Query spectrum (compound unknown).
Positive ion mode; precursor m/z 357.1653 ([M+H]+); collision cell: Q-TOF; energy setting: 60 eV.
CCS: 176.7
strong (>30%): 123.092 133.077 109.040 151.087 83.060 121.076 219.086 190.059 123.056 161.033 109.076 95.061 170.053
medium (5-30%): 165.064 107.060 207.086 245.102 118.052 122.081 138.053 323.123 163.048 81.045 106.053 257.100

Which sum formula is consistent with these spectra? C15H19F3N6O
Any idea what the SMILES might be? CN(C)c1cc(C(F)(F)F)nc(NC2CCOC2c2nccn2C)n1
Name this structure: N4,N4-dimethyl-N2-[(2S,3S)-2-(1-methyl-1H-imidazol-2-yl)oxolan-3-yl]-6-(trifluoromethyl)pyrimidine-2,4-diamine
